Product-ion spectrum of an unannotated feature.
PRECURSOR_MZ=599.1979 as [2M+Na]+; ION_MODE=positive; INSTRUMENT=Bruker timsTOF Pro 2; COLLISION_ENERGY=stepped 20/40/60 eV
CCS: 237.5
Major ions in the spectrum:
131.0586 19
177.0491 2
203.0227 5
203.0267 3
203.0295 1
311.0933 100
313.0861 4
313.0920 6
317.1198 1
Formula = C14H16N4OS
Smiles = CCSc1ccc(NC(=O)NCc2ccccn2)cn1
Name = 3-[6-(ethylsulfanyl)pyridin-3-yl]-1-[(pyridin-2-yl)methyl]urea
